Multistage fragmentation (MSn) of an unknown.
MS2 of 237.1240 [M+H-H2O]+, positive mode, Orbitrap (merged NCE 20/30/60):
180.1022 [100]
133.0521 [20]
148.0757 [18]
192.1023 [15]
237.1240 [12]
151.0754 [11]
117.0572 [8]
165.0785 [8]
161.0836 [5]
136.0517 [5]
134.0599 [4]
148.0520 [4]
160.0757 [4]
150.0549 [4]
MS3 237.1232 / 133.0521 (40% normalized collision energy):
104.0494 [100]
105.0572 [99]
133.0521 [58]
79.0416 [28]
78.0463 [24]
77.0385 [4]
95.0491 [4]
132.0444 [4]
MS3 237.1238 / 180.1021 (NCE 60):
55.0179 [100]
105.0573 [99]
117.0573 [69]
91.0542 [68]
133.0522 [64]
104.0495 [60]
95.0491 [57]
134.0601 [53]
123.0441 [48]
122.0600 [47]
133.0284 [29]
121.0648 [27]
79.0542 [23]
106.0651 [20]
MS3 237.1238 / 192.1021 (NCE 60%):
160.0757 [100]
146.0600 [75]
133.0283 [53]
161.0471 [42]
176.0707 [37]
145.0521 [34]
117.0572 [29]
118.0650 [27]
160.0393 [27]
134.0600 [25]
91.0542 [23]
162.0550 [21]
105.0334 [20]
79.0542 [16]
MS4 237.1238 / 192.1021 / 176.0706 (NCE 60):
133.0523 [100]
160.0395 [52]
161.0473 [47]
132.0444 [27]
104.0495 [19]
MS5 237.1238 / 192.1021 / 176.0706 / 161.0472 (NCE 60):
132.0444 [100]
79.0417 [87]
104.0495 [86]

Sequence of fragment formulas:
C12H17N2O3+, minus C4H10NO2 gives C8H7NO+
C12H17N2O3+, minus C2H3NO gives C10H14NO2+
C12H17N2O3+, minus CH3NO gives C11H14NO2+, minus CH4 gives C10H10NO2+, minus CH3 gives C9H7NO2+
Question: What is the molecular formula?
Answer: C12H18N2O4
Question: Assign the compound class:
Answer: Benzene and substituted derivatives / Methoxybenzenes
Question: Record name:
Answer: midodrine
Question: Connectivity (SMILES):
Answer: COc1ccc(OC)c(C(O)CNC(=O)CN)c1
